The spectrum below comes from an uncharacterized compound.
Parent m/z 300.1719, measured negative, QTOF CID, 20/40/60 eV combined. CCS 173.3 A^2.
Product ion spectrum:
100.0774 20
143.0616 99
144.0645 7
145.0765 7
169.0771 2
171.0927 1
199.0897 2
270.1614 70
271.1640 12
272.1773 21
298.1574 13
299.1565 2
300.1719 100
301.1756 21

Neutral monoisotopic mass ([M-H]-): 300.1719 + 1.0073 = 301.1792 Da
Candidates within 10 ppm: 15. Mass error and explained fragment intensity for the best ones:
C8H25FN7O2P +0.1 ppm, 85%
C17H23N3O2 +0.5 ppm, 85%
C14H24FN3O3 -3.3 ppm, 46%
Tie-break: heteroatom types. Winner C17H23N3O2 (+0.5 ppm, RDBE 8); runner-up C8H25FN7O2P needs more element kinds.
Assigned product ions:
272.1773 C16H22N3O-, loss of carbon monoxide (CO)
270.1614 C16H20N3O-, loss of formaldehyde (CH2O)
145.0765 C9H9N2-, loss of C8H13NO2
143.0616 C9H7N2-, loss of C8H15NO2
100.0774 C5H10NO-, loss of C12H12N2O
So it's CC(C)(C)C(=O)NCCNc1nc2ccccc2cc1CO, which fits C17H23N3O2.
